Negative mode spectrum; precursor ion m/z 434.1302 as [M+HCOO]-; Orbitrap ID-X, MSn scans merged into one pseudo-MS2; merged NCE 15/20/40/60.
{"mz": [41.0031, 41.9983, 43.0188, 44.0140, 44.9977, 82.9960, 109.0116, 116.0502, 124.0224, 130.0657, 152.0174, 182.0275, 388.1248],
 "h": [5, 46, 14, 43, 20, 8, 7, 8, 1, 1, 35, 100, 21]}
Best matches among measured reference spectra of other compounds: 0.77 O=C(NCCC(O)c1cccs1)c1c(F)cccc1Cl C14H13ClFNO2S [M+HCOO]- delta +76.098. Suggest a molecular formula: C18H20FN5O2S. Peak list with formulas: 388.1248 C18H19FN5O2S-; 182.0275 C8H8NO2S-; 152.0174 C7H6NOS-; 44.0140 CH2NO-; 41.9983 CNO-. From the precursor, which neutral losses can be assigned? CH2O2 (formic acid from the adduct) to 388.1248. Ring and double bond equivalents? 11. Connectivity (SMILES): c1cccc(F)c1Cn1nnc(NC(=O)NC(CCO)c2cccs2)c1C.
